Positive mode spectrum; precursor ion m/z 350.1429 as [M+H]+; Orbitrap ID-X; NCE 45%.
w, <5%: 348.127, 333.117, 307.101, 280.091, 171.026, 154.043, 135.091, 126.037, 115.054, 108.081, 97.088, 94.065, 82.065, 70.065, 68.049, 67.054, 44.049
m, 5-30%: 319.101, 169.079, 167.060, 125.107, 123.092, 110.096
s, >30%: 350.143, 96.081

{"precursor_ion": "C19H20N5S+", "neutral_losses": "CH5N (methylamine) to 319.101", "formula": "C19H19N5S", "smiles": "CN1CCC(c2nnc3sc(-c4ccc5ccccc5c4)nn23)CC1"}
